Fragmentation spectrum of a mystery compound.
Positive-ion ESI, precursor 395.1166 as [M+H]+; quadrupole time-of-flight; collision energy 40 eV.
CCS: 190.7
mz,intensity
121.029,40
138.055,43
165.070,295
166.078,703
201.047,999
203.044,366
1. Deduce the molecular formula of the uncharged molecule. C22H19ClN2O3
2. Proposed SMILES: NC(=O)c1ccc(OCC(=O)NC(c2ccccc2)c2ccc(Cl)cc2)cc1
